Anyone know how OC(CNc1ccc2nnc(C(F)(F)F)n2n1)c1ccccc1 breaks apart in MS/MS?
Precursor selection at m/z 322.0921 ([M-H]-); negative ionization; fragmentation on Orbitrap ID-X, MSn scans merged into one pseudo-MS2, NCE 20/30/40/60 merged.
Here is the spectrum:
m/z 64.0191 I 10 / m/z 88.0003 I 21 /
m/z 89.0145 I 21 / m/z 108.0066 I 6 /
m/z 119.0050 I 4 / m/z 159.0173 I 15 /
m/z 162.0284 I 11 / m/z 187.0233 I 100 /
m/z 189.0392 I 16 / m/z 202.0342 I 9 /
m/z 216.0497 I 8 / m/z 322.0908 I 22
